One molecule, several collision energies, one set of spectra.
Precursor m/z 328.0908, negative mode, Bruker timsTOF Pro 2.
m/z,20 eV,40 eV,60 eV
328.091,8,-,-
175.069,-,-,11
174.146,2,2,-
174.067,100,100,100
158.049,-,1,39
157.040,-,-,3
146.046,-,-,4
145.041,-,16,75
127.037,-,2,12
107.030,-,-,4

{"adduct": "[M-H]-", "formula": "C17H13F2N3O2", "smiles": "Fc1ccc(CC(=O)NCc2nc3ccccc3c(=O)[nH]2)cc1F", "name": "2-(3,4-difluorophenyl)-N-[(4-oxo-3,4-dihydroquinazolin-2-yl)methyl]acetamide"}
